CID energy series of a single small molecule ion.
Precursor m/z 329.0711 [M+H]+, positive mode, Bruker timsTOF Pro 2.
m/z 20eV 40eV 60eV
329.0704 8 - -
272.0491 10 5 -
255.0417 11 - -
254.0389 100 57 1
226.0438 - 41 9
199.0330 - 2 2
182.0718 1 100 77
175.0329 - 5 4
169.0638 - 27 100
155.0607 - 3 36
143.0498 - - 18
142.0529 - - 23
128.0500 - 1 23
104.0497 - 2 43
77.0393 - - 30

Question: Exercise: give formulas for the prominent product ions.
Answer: 254.0389 C13H8N3OS+, 226.0438 C12H8N3S+, 128.0500 C9H6N+, 77.0393 C6H5+
Question: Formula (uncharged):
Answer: C15H12N4O3S
Question: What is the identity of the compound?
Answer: carbamoylmethyl 2-(1-phenyl-1H-pyrazol-4-yl)-1,3-thiazole-4-carboxylate
Question: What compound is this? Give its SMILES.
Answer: C(N)(=O)COC(=O)c1csc(-c2cnn(-c3ccccc3)c2)n1
